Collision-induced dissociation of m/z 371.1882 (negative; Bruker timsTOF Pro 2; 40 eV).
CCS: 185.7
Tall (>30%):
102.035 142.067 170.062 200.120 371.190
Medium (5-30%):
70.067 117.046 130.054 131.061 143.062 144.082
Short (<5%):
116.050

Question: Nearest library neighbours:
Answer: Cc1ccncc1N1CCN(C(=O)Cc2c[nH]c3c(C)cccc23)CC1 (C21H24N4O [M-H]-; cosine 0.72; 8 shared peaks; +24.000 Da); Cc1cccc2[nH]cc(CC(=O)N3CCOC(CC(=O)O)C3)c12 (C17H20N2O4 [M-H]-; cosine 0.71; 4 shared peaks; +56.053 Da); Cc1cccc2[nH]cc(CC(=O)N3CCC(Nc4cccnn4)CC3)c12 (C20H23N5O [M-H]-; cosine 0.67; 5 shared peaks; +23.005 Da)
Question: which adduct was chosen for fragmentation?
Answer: [M-H]-
Question: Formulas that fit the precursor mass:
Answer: C23H24N4O (+1.2 ppm), C12H27ClF2N8O (-2.6 ppm), C14H32N2O7S (+6.6 ppm), C16H29N4O4P (+7.6 ppm), C23H29FOS (+8.5 ppm); 61 CHNOPSFCl formulas within 10 ppm
Question: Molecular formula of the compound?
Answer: C23H24N4O
Question: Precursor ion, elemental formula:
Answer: C23H23N4O-
Question: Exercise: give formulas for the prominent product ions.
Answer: 200.120 C12H14N3-, 170.062 C11H8NO-, 143.062 C9H7N2-, 142.067 C10H8N-, 102.035 C7H4N-
Question: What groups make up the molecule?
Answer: amide, aniline nitrogen, nitrile, benzene ring, indole
Question: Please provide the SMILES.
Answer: Cc1cccc2c(CC(=O)N3CCCN(c4ccccc4C#N)CC3)c[nH]c12
